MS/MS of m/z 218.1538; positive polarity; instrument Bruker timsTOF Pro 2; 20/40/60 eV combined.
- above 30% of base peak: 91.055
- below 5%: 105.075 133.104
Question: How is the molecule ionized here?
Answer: [M+H-CH3OH]+
Question: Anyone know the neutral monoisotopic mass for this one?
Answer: 249.1729
Question: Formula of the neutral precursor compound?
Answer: C15H23NO2
Question: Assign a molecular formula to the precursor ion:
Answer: C14H20NO+
Question: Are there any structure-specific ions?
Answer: 91.055 = benzyl/tropylium
Question: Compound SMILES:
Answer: COC(C)CC(=O)NC(c1ccccc1)C(C)C
